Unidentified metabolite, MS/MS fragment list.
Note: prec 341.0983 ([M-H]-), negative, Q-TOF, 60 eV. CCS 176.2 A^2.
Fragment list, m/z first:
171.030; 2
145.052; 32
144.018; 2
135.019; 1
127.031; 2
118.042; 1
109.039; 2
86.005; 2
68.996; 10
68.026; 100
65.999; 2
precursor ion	C13H12F3N6O2-
fragments	145.052 C7H5N4-; 68.996 CF3-; 68.026 C2H2N3-
formula	C13H13F3N6O2
groups	amide; pyridine; trifluoromethyl
smiles	CC(NC(=O)c1ccnc(-n2cncn2)c1)C(=O)NCC(F)(F)F
